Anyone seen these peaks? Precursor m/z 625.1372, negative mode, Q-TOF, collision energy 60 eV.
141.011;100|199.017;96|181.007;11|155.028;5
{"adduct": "[2M-H]-", "formula": "C14H16ClNO5", "smiles": "Cc1cc(OCC(=O)N2CCOCC2C(=O)O)ccc1Cl"}
